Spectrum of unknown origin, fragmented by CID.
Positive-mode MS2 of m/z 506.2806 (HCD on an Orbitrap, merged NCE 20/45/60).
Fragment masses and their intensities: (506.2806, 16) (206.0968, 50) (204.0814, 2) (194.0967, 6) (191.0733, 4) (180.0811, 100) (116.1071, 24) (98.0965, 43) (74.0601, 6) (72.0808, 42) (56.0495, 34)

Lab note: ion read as [M+H]+, so M = 506.2806 - 1.0073 = 505.2733 Da.
85 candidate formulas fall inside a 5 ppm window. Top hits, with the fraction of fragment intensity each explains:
C33H35N3O2 +0.8 ppm, 100%
C30H36FN3O3 -1.5 ppm, 100%
C23H33F2N9O2 +1.6 ppm, 100%
Tie-break: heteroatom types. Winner C33H35N3O2 (+0.8 ppm, RDBE 18); runner-up C30H36FN3O3 needs more element kinds.
Fragment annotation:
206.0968 C15H12N+, loss of C18H24N2O2
180.0811 C13H10N+, loss of C20H26N2O2
98.0965 C6H12N+, loss of C27H24N2O2
72.0808 C4H10N+, loss of C29H26N2O2
56.0495 C3H6N+, loss of C30H30N2O2
Substructure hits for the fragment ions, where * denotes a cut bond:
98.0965 *CC(*)CNC(C)C
72.0808 *CNC(C)C
56.0495 *NC(C)C
Output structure CC(C)NCC(O)COC(Cn1c2ccccc2c2ccccc21)Cn1c2ccccc2c2ccccc21, formula C33H35N3O2.
